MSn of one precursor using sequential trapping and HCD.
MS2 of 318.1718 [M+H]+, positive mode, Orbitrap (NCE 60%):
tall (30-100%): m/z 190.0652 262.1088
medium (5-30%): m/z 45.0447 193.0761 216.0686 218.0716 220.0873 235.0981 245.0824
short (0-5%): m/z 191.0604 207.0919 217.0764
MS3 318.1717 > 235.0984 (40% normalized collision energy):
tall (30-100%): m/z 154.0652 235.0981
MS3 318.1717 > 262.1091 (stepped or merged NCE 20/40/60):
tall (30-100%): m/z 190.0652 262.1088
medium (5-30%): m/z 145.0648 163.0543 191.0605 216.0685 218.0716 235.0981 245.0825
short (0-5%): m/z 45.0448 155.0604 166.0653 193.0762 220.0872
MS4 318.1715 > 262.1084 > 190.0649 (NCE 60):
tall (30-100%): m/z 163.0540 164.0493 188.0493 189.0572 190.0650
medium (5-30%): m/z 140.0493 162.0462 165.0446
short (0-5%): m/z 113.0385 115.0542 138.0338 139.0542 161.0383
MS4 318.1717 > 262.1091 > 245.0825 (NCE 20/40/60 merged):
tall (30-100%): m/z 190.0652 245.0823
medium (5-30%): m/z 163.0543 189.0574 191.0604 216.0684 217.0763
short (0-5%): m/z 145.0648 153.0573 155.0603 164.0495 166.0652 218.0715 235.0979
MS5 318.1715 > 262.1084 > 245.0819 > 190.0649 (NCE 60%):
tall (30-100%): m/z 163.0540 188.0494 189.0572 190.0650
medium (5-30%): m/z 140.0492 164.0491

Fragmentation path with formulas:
C19H20N5+ -(C4H8)-> C15H12N5+ -(H3N)-> C15H9N4+ -(CHN3)-> C14H8N+
{"formula": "C19H19N5", "smiles": "CC(C)(C)n1nc(-c2cccc3ccccc23)c2c(N)ncnc21"}
